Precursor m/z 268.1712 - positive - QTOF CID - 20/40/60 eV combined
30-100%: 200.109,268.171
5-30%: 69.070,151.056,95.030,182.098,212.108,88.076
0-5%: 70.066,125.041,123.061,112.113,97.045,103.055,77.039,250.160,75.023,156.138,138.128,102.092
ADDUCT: [M+H]+
FORMULA: C15H22FNO2
SMILES: CC(C1CC1)N(C)CC(O)COc1ccc(F)cc1
